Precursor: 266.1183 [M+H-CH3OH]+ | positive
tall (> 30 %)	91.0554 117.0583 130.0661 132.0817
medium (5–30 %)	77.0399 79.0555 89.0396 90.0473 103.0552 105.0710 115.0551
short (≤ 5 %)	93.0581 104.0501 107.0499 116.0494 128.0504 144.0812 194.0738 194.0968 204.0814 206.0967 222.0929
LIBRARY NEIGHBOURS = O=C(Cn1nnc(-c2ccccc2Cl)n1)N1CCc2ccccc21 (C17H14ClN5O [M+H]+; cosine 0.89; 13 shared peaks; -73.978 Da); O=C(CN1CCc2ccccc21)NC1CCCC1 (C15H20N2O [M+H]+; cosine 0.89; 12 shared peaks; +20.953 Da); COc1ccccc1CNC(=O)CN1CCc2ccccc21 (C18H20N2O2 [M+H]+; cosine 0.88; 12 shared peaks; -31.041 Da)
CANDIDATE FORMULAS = C12H25Cl2N3O (-0.8 ppm), C10H21ClFN5O2 (+1.5 ppm), C18H19NO3 (+2.5 ppm), C12H24ClNO5 (+9.9 ppm); 26 CHNOPSFCl formulas within 10 ppm
FORMULA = C18H19NO3
PRECURSOR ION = C17H16NO2+
SMILES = COCc1ccccc1OCC(=O)N1CCc2ccccc21
INSTRUMENT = Bruker timsTOF Pro 2
COLLISION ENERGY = 60 eV
CCS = 159.6
